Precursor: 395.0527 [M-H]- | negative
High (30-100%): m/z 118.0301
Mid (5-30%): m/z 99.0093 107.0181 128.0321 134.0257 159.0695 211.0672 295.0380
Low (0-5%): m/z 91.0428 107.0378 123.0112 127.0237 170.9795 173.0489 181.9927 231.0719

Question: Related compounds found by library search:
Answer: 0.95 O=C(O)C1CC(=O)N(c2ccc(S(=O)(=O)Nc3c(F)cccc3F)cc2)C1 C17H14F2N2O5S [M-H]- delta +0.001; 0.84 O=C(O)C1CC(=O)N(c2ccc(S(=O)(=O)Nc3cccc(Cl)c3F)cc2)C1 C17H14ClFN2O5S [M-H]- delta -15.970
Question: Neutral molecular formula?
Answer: C17H14F2N2O5S
Question: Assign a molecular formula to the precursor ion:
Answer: C17H13F2N2O5S-
Question: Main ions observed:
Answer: 159.0695 C10H9NO-; 128.0321 C6H4F2N-; 118.0301 C7H4NO-
Question: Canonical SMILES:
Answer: O=C(O)C1CC(=O)N(c2ccc(S(=O)(=O)Nc3ccc(F)cc3F)cc2)C1
Question: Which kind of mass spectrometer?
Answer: Bruker timsTOF Pro 2
Question: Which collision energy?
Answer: 60 eV
Question: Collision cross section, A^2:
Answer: 189.1
